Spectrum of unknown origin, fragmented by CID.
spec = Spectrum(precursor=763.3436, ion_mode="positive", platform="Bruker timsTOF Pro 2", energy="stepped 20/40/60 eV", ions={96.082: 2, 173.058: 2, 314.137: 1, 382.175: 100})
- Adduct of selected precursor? [2M+H]+
- Formula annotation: C19H22F3N3O2
- Annotation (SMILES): C1(NC(=O)CCc2ccccc2C(F)(F)F)CC(Cn2ccnc2)CC1O
